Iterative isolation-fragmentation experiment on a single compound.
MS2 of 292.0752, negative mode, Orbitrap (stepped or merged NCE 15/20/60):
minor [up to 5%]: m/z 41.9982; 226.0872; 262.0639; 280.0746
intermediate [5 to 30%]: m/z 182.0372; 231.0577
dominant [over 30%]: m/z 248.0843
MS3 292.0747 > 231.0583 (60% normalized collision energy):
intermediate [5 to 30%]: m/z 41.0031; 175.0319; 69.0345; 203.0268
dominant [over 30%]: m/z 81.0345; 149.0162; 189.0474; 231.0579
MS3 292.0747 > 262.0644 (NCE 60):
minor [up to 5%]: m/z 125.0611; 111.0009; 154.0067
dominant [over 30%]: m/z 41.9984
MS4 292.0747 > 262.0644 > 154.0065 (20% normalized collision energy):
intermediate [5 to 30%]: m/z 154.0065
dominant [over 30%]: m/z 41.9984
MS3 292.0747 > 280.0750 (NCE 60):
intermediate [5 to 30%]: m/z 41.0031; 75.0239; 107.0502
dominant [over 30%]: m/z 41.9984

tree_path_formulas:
C15H15ClNO3- -(CH3NO2)-> C14H12ClO-
C15H15ClNO3- -(CH2O)-> C14H13ClNO2- -(C7H8O)-> C7H5ClNO-
C15H15ClNO3- -(C)-> C14H15ClNO3-
{"adduct": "[M-H]-", "formula": "C15H16ClNO3", "smiles": "c1(Cl)ccc(C(NC(=O)CC2C=CCC2)C(=O)O)cc1"}
